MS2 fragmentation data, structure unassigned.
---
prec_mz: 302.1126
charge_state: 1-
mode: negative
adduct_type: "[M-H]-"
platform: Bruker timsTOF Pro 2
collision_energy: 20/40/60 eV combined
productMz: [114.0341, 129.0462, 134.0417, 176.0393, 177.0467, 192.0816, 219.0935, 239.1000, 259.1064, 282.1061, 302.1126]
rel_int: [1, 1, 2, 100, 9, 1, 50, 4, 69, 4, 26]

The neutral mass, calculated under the [M-H]- assumption, is 302.1126 + 1.0073 = 303.1199 Da.
Within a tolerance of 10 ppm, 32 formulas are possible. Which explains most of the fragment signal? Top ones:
C14H20F2NO2P -0.3 ppm, 100%
C13H16F3N3O2 +1.4 ppm, 100%
C16H15F2N3O +5.1 ppm, 100%
C13H19F2N3OS -6.0 ppm, 100%
C13H16F3N3O2 and C16H15F2N3O tie on the fragments. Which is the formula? C13H16F3N3O2 (+1.4 ppm, RDBE 6).
Here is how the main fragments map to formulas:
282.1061 C13H14F2N3O2-, loss of hydrogen fluoride (FH)
259.1064 C12H14F3N2O-, loss of isocyanic acid (CHNO)
239.1000 C12H13F2N2O-, loss of CH2FNO
219.0935 C12H12FN2O-, loss of CH3F2NO
Candidate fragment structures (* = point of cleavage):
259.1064 *Nc1cccc(C(=O)N(CCC)CC(F)(F)F)c1
So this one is 3-(carbamoylamino)-N-propyl-N-(2,2,2-trifluoroethyl)benzamide, C13H16F3N3O2, with SMILES CCCN(CC(F)(F)F)C(=O)c1cccc(NC(N)=O)c1.
